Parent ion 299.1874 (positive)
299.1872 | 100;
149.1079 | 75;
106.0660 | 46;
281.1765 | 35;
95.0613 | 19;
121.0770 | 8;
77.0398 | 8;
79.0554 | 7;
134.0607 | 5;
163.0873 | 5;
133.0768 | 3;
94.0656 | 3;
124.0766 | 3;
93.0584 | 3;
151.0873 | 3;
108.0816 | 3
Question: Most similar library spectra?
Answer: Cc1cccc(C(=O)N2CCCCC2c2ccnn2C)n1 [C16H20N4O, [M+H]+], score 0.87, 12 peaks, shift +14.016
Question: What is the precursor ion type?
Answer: [M+H]+
Question: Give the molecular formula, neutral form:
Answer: C17H22N4O
Question: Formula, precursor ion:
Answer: C17H23N4O+
Question: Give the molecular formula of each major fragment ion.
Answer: 281.1765 C17H21N4+; 149.1079 C9H13N2+; 106.0660 C7H8N+
Question: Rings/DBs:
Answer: 9
Question: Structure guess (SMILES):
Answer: C(C)c1ccnc(C(=O)N2CCCCC2c2cc(C)n[nH]2)c1
Question: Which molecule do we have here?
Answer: 4-ethyl-2-[2-(3-methyl-1H-pyrazol-5-yl)piperidine-1-carbonyl]pyridine
Question: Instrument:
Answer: Bruker timsTOF Pro 2
Question: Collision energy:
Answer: 20/40/60 eV combined
Question: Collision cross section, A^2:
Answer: 174.0
